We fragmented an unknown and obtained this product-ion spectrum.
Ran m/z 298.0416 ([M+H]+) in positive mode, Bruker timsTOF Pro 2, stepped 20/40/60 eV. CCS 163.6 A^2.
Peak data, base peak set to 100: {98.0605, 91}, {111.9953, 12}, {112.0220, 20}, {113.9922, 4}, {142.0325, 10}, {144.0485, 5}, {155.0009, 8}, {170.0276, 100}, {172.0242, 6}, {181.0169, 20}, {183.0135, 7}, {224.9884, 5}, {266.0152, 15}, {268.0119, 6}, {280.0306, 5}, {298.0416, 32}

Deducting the [M+H]+ adduct from the precursor gives 298.0416 - 1.0073 = 297.0343 Da.
Taking C12H12ClN3O2S from the 61 candidates at 10 ppm (+1.5 ppm error, RDBE 8).
Assign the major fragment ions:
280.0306 C12H11ClN3OS+, loss of water (H2O)
266.0152 C11H9ClN3OS+, loss of methanol (CH4O)
170.0276 C7H8NO2S+, loss of C5H5ClN2
155.0009 C6H4ClN2O+, loss of C6H9NOS
142.0325 C6H8NOS+, loss of C6H5ClN2O
112.0220 C5H6NS+, loss of C7H7ClN2O2
111.9953 C5H3ClN+, loss of C7H10N2O2S
Here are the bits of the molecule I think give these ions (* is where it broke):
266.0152 *Cc1nc(C)c(C(=O)Nc2ncccc2Cl)s1
170.0276 *C(=O)c1sc(COC)nc1C
155.0009 *C(=O)Nc1ncccc1Cl
142.0325 *c1sc(COC)nc1C
These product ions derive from COCc1nc(C)c(C(=O)Nc2ncccc2Cl)s1, molecular formula C12H12ClN3O2S.
